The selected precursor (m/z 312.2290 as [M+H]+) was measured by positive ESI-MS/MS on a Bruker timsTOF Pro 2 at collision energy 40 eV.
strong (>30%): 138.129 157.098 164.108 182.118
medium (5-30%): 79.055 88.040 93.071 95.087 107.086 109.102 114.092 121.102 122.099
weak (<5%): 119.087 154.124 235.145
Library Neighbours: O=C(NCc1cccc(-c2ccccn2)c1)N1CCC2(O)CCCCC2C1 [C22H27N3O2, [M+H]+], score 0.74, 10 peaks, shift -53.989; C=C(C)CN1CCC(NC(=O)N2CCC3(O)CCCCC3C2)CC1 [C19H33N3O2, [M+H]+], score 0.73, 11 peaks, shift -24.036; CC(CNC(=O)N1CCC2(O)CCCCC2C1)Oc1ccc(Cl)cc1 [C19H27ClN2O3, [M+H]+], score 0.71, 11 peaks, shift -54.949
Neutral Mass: 311.2209
Formula: C16H29N3O3
Precursor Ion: C16H30N3O3+
Smiles: C1CN(C(=O)NCCC(=O)NCCC)CC2CCCCC12O
